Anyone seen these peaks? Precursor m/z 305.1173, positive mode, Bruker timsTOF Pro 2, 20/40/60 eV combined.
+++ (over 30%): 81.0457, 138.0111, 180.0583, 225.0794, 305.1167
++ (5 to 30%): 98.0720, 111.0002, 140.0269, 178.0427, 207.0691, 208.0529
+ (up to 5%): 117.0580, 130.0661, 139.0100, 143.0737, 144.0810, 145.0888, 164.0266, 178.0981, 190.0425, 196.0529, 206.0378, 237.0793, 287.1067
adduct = [M+H]+
formula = C15H17ClN4O
smiles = O=C(NCc1c[nH]cn1)C1CCN(c2ccccc2Cl)C1
